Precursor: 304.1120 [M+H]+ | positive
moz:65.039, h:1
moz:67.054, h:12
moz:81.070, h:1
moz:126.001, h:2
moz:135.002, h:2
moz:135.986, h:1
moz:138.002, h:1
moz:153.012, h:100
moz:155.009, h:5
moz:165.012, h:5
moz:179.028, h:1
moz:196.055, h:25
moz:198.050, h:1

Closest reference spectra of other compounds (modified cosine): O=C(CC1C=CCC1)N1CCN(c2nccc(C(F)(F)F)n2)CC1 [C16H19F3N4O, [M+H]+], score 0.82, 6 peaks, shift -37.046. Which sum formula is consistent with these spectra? C15H17N3O2S. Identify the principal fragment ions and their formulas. 196.055 C8H10N3OS+; 165.012 C7H5N2OS+; 153.012 C6H5N2OS+; 67.054 C5H7+. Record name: 2-(cyclopent-2-en-1-yl)-N-methyl-N-({4-oxo-3H,4H-thieno[3,2-d]pyrimidin-2-yl}methyl)acetamide. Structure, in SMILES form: CN(Cc1nc2ccsc2c(=O)[nH]1)C(=O)CC1C=CCC1. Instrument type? Bruker timsTOF Pro 2. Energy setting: 40 eV. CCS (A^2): 170.5.
